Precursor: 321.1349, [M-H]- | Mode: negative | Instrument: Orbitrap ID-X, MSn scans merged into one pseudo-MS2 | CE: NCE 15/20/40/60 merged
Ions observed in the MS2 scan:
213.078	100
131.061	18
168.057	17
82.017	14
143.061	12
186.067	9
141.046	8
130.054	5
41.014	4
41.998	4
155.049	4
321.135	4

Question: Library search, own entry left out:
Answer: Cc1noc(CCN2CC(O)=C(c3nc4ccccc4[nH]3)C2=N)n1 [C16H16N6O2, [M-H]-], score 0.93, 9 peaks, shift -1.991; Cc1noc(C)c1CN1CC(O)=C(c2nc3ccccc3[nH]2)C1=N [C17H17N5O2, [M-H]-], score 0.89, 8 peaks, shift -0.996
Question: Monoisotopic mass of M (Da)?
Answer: 322.1430
Question: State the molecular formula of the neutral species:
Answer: C18H18N4O2
Question: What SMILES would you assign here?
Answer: CC(Cc1ccco1)N1CC(O)=C(c2nc3ccccc3[nH]2)C1=N
Question: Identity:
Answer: 4-(1H-benzimidazol-2-yl)-1-[1-(furan-2-yl)propan-2-yl]-5-imino-2,5-dihydro-1H-pyrrol-3-ol
